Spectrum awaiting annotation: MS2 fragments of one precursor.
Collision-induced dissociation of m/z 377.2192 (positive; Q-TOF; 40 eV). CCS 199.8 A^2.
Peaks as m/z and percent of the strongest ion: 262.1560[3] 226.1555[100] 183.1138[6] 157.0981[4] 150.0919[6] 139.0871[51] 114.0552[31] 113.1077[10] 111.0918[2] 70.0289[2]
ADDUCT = [M+H]+
NEUTRAL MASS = 376.2111
PRECURSOR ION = C19H29N4O4+
FRAGMENTS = 262.1560 C14H20N3O2+; 226.1555 C11H20N3O2+; 183.1138 C9H15N2O2+; 157.0981 C7H13N2O2+; 150.0919 C9H12NO+; 139.0871 C7H11N2O+; 114.0552 C5H8NO2+; 113.1077 C6H13N2+
FORMULA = C19H28N4O4
RDBE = 8
GROUPS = amide; methoxy; tertiary amine; urea; benzene ring; piperazine; morpholine
SMILES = COc1ccccc1NC(=O)C(C)N1CCN(C(=O)N2CCOCC2)CC1
